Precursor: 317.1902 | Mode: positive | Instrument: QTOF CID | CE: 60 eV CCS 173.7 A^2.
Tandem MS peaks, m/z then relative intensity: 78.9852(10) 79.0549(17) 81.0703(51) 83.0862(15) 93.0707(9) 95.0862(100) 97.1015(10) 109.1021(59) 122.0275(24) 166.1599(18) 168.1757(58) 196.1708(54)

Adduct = [M+H]+
Formula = C15H28N2O3S
Rdbe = 3
Smiles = CC(NS(C)(=O)=O)C(=O)N1CCCC2(CCCCCC2)C1
